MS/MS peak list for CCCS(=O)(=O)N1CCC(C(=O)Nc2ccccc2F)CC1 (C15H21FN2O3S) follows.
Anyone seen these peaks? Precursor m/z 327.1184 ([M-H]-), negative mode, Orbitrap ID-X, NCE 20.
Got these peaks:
(107.0169 129) / (110.0408 96) / (122.0277 97) / (148.0435 54)
(164.0169 44) / (221.1092 285) / (243.1502 34) / (307.1122 308)
(327.1184 1000)
